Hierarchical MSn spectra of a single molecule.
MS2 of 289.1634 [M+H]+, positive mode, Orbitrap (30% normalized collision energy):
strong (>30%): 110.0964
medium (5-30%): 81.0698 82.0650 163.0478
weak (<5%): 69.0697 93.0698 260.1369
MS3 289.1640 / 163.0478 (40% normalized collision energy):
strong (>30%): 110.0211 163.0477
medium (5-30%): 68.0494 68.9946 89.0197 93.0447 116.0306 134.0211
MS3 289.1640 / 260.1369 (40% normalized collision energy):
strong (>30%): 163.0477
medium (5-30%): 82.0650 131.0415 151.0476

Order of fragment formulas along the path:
C13H20F3N4+, minus C7H14N2 gives C6H6F3N2+
C13H20F3N4+, minus CH3N gives C12H17F3N3+
- What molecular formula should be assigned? C13H19F3N4
- Give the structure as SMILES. Cn1nc(C(F)(F)F)cc1CNC1CCNC12CCC2
